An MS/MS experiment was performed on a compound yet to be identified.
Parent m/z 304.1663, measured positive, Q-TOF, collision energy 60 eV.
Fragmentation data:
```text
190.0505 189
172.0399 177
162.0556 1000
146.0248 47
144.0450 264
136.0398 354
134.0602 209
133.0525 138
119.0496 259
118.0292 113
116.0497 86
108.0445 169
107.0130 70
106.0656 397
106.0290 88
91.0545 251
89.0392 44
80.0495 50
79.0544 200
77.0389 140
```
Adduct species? [M+H]+. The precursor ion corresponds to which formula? C16H22N3O3+. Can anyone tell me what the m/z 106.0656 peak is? C7H8N+. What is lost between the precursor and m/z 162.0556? C7H14N2O. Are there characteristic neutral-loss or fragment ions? 77.0389 = phenyl. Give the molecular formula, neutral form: C16H21N3O3. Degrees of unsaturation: 8. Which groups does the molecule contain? amide; lactam; secondary amine; benzene ring; piperidine. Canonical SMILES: CNC1CCCN(C(=O)c2cccc3c2OC(C)C(=O)N3)C1.
